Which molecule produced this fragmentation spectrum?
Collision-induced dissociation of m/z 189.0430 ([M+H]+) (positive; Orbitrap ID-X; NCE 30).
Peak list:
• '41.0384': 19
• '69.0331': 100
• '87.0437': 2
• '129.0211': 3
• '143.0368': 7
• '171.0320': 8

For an [M+H]+ ion, the uncharged species has mass 189.0430 - 1.0073 = 188.0357 Da.
Formula: C7H9ClN2O2, +2.5 ppm, RDBE 4 (one of 3 candidates at 5 ppm).
Interpretation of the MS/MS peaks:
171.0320 C7H8ClN2O+, loss of water (H2O)
143.0368 C6H8ClN2+, loss of formic acid (or H2O + CO) (CH2O2)
129.0211 C5H6ClN2+, loss of C2H4O2
69.0331 C4H5O+, loss of C3H5ClN2O
41.0384 C3H5+, loss of C4H5ClN2O2
Substructures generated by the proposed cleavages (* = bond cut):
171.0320 *C(=O)C(C)Cn1cc(Cl)cn1
143.0368 *C(C)Cn1cc(Cl)cn1
129.0211 *C(*)Cn1cc(Cl)cn1
69.0331 *CC(C)C(*)=O
Structure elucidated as CC(Cn1cc(Cl)cn1)C(=O)O; its formula is C7H9ClN2O2.
